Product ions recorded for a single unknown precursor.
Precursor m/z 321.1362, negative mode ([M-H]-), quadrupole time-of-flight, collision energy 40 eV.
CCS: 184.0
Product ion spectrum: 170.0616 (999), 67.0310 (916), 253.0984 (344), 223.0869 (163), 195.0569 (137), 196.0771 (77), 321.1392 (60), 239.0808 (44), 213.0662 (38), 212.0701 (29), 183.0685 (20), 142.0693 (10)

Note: [M-H]- assumed; M = 321.1362 + 1.0073 = 322.1435 Da.
Mass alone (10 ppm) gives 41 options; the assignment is C18H18N4O2, error +1.6 ppm, RDBE 12.
Identify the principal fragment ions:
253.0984 C15H13N2O2-, loss of C3H4N2
239.0808 C14H11N2O2-, loss of C4H6N2
223.0869 C14H11N2O-, loss of C4H6N2O
213.0662 C12H9N2O2-, loss of C6H8N2
195.0569 C12H7N2O-, loss of C6H10N2O
170.0616 C11H8NO-, loss of C7H9N3O
67.0310 C3H3N2-, loss of C15H14N2O2
Fragment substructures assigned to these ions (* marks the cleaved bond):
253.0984 *CC(C)NC(=O)c1ccc(-c2ccccc2)[nH]c1=O
239.0808 *C(C)NC(=O)c1ccc(-c2ccccc2)[nH]c1=O
213.0662 *NC(=O)c1ccc(-c2ccccc2)[nH]c1=O
170.0616 *c1ccc(-c2ccccc2)[nH]c1=O
Identified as CC(Cn1ccnc1)NC(=O)c1ccc(-c2ccccc2)[nH]c1=O (molecular formula C18H18N4O2).
